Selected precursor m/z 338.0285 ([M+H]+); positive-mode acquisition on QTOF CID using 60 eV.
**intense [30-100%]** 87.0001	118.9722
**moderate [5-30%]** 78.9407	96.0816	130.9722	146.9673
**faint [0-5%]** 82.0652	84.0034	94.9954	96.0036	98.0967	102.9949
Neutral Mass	337.0209
Candidate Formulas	C8H13ClFNO10 (+0.1 ppm), C12H16ClNO4S2 (+0.9 ppm), C13H3F4N5O2 (-3.2 ppm), C14H7F3N3O2P (-4.7 ppm), C11H13FNO6PS (+8.0 ppm); 101 CHNOPSFCl formulas within 10 ppm
Formula	C12H16ClNO4S2
Precursor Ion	C12H17ClNO4S2+
Smiles	Cc1cc(S(=O)(=O)N2CCC(C(=O)O)C(C)C2)sc1Cl
